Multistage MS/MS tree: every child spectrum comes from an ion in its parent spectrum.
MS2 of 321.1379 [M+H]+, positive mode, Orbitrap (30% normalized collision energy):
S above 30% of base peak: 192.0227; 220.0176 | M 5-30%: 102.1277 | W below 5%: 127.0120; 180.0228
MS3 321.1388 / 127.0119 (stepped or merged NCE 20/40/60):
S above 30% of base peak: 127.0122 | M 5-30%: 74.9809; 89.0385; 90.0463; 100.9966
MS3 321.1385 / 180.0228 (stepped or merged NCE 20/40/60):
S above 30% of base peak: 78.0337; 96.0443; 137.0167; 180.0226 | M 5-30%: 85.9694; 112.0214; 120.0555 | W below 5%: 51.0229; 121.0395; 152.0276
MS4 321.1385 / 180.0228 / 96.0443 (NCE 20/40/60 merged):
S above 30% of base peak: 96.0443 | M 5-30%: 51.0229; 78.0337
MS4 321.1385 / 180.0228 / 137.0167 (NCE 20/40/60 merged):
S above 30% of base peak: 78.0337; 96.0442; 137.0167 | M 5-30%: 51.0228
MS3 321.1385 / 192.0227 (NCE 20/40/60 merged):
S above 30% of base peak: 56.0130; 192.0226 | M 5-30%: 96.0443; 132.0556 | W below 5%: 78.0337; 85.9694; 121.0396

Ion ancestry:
C15H21N4O2S+, minus C8H15NO gives C7H6N3OS+, minus C2N2S gives C5H6NO+
C15H21N4O2S+, minus C8H15NO gives C7H6N3OS+, minus CHNO gives C6H5N2S+
C15H21N4O2S+, minus C7H15NO gives C8H6N3OS+
Q: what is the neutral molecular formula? C15H20N4O2S. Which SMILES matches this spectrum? S(CC(=O)N(C(C)C)C(C)C)c1nc(=O)n2ccccc2n1.
